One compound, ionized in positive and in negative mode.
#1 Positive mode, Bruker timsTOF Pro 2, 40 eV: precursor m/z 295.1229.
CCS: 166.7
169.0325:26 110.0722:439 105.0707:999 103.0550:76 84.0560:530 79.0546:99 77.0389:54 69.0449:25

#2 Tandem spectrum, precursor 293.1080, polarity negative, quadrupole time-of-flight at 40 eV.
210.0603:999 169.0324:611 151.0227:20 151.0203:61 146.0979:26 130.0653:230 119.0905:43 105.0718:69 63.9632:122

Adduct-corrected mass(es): 294.1156 from 295.1229 as [M+H]+; 294.1153 from 293.1080 as [M-H]-.
FORMULA	C13H18N4O2S
FRAGMENTS	from the [M+H]+ precursor, 110.0722 C5H8N3+; 105.0707 C8H9+; 103.0550 C8H7+; 84.0560 C3H6N3+; 77.0389 C6H5+
NAME	2,5-dimethyl-N-[1-(4-methyl-4H-1,2,4-triazol-3-yl)ethyl]benzene-1-sulfonamide
SMILES	Cc1ccc(C)c(S(=O)(=O)NC(C)c2nncn2C)c1
